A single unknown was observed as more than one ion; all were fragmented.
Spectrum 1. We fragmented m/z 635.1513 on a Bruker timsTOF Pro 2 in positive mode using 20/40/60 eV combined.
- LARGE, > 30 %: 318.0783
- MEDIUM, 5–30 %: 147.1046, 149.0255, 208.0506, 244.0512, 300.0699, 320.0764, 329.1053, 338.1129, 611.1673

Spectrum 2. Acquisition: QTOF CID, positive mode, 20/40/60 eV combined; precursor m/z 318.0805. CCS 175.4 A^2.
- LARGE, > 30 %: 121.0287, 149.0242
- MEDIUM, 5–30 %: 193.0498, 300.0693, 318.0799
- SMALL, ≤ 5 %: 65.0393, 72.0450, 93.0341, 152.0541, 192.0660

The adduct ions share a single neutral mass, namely 317.0720 from 635.1513 as [2M+H]+; 317.0732 from 318.0805 as [M+H]+.
FORMULA: C16H15NO4S
FRAGMENTS: from the [M+H]+ precursor, 300.0693 C16H14NO3S+; 193.0498 C10H9O4+; 152.0541 C8H10NS+; 149.0242 C8H5O3+; 121.0287 C7H5O2+
SMILES: O=C(O)c1cccc(C(=O)N2CCOC(c3ccsc3)C2)c1
